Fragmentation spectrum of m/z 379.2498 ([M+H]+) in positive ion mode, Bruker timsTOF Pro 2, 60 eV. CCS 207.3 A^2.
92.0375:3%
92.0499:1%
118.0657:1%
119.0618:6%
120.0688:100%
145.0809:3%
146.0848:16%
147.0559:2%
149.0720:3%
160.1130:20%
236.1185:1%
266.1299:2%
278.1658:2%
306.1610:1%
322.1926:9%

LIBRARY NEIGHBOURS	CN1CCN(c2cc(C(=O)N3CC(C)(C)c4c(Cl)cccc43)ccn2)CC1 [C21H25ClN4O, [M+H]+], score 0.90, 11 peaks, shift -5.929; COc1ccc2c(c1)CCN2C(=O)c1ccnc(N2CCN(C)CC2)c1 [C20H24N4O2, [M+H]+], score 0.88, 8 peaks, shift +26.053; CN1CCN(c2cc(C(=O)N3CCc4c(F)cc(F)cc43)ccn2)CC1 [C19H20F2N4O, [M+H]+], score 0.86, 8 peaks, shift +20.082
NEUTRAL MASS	378.2420
CANDIDATE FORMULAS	C23H30N4O (+1.5 ppm), C19H35FO6 (+2.0 ppm), C23H38S2 (+2.7 ppm), C21H35N2O2P (-2.9 ppm), C16H35N4O4P (+7.7 ppm); 29 CHNOPSFCl formulas within 10 ppm
FORMULA	C23H30N4O
SMILES	c1c(C(C)(C)C)ccc2c1CCN2C(=O)c1ccnc(N2CCN(C)CC2)c1
